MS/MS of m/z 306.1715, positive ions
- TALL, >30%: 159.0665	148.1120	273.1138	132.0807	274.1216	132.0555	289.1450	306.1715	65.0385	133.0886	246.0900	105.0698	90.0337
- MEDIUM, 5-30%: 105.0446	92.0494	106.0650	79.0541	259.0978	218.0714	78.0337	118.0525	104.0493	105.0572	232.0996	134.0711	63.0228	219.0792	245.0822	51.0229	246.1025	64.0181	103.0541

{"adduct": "[M+H]+", "neutral_mass": "305.1640", "formula": "C18H19N5", "fragments": "289.1450 C18H17N4+, 274.1216 C17H14N4+, 273.1138 C17H13N4+, 159.0665 C8H7N4+, 132.0555 C7H6N3+", "groups": "guanidine; benzene ring; imidazole", "smiles": "c12ccccc1nc1n2C(c2ccc(C(C)C)cc2)N=C(N)N1", "name": "4-[4-(propan-2-yl)phenyl]-4,10-dihydro[1,3,5]triazino[1,2-a]benzimidazol-2-amine", "instrument": "Orbitrap ID-X, MSn scans merged into one pseudo-MS2", "collision_energy": "merged NCE 20/40/45/60"}
